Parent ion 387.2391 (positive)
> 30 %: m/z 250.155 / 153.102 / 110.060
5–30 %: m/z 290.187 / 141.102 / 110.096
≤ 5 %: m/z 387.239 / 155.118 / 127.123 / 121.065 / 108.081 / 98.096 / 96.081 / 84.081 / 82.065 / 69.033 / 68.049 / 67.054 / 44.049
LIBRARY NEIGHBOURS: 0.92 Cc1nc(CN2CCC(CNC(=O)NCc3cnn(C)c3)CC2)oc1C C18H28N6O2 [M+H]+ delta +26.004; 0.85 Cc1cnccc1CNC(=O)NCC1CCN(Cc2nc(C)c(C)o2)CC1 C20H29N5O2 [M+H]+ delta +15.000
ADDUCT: [M+H]+
FORMULA: C21H30N4O3
FRAGMENTS: 250.155 C13H20N3O2+; 153.102 C8H13N2O+; 110.060 C6H8NO+
SMILES: o1c(CN2CCC(CNC(=O)NCc3cccc(CO)c3)CC2)nc(C)c1C
NAME: 3-({1-[(4,5-dimethyl-1,3-oxazol-2-yl)methyl]piperidin-4-yl}methyl)-1-{[3-(hydroxymethyl)phenyl]methyl}urea
INSTRUMENT: Orbitrap ID-X
COLLISION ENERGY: NCE 20/30/60 merged
